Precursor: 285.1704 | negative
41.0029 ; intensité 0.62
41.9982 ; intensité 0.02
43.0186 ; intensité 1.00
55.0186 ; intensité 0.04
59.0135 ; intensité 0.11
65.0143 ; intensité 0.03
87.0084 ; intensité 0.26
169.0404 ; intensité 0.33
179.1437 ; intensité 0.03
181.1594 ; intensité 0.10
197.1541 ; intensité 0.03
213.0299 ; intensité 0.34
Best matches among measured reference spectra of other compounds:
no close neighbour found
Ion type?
[M-H]-
What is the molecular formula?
C15H26O5
What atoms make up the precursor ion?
C15H25O5-
Substructure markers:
59.0135 = acetate or sugar cross-ring ion
Compute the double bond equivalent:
3
What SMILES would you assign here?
C(=C)CCCCCCCCC(C(=O)O)C(O)CC(=O)O
Instrument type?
Orbitrap ID-X
Energy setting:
NCE 60
